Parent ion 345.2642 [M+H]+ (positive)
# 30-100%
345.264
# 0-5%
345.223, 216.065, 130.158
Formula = C20H32N4O
Groups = tertiary amine, pyrrolidine
Smiles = CC(C)(C)c1ccc(N2CC3CN(CC4CCCOC4)CC3C2)nn1
Instrument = Orbitrap ID-X
Collision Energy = 20% (normalized)
